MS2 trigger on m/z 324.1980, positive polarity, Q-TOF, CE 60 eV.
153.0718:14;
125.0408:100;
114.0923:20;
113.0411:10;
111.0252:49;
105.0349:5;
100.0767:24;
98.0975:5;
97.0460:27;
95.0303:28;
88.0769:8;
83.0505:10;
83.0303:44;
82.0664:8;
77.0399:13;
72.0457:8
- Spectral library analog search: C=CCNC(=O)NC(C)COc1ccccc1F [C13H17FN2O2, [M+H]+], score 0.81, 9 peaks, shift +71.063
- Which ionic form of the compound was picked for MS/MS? [M+H]+
- Exact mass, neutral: 323.1897
- Which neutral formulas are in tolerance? C18H26FNO3 (+3.3 ppm), C18H29NO2S (-3.6 ppm), C16H26ClN5 (+9.4 ppm); 19 CHNOPSFCl formulas within 10 ppm
- What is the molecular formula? C18H26FNO3
- Detected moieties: amide, benzene ring, aryl fluoride
- What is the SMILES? CCC(Oc1ccccc1F)C(=O)N(C(C)C)C1CCOCC1
